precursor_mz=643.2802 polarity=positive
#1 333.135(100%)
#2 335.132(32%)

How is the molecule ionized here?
[2M+Na]+
Best-fit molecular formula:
C16H23ClN2O2
Which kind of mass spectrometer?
Bruker timsTOF Pro 2
CE:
20 eV
CCS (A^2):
250.3
